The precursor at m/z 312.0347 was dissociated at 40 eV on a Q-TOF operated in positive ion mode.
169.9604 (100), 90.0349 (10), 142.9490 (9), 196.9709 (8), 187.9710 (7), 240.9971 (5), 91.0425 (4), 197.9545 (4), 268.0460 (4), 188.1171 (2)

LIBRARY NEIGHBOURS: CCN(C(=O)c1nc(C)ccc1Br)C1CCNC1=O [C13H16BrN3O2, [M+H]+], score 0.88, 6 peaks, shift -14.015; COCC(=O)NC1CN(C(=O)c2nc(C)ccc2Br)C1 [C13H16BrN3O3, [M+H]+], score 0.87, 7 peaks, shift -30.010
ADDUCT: [M+H]+
FORMULA: C12H14BrN3O2
FRAGMENTS: 268.0460 C11H15BrN3+, 240.9971 C9H10BrN2O+, 197.9545 C7H5BrNO+, 196.9709 C7H6BrN2+, 169.9604 C6H5BrN+, 91.0425 C6H5N+, 90.0349 C6H4N+
SMILES: Cc1ccc(Br)c(C(=O)N2CCN(C)C(=O)C2)n1
